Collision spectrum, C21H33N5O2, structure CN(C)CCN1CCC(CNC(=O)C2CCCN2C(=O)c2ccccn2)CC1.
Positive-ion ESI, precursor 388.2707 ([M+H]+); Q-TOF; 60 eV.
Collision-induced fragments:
'78.0340','100' <C5H4N+>
'106.0294','99' <C6H4NO+>
'175.0874','75' <C10H11N2O+>
'72.0810','34' <C4H10N+>
'124.1127','7' <C8H14N+>
'70.0655','6' <C4H8N+>
'151.1236','4' <C9H15N2+>
